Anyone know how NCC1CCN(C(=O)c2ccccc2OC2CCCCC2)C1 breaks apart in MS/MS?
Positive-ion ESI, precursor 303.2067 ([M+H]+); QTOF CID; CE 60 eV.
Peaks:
121.0292 1.00 = C7H5O2+
93.0344 0.29 = C6H5O+
84.0818 0.26 = C5H10N+
101.1085 0.13 = C5H13N2+
131.0498 0.02 = C9H7O+
CCS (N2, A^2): 175.8
